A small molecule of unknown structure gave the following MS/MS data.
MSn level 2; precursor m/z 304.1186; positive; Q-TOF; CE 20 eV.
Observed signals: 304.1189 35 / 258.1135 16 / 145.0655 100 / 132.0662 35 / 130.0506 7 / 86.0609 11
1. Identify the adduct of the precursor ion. [M+H]+
2. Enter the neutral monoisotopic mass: 303.1107
3. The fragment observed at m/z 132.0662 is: C5H10NO3+
4. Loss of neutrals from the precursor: CH2O2 (formic acid (or H2O + CO)) to 258.1135
5. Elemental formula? C16H17NO5
6. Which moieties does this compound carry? carboxylic acid, amide, benzene ring, morpholine, furan
7. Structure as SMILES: CC(C(=O)N1CCOC(C(=O)O)C1)c1cc2ccccc2o1
8. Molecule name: 4-[2-(1-benzofuran-2-yl)propanoyl]morpholine-2-carboxylic acid
